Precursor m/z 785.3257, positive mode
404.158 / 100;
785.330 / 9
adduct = [2M+Na]+
formula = C21H23N3O4
instrument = Bruker timsTOF Pro 2
collision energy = 20 eV
ccs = 268.5
